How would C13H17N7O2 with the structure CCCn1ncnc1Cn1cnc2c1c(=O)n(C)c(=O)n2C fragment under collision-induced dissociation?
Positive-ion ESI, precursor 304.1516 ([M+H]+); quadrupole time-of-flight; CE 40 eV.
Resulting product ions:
82.0409 / 24, 109.0515 / 100,
124.0873 / 19, 150.0780 / 29,
151.0986 / 20, 177.0889 / 64,
205.0839 / 45, 262.1055 / 19
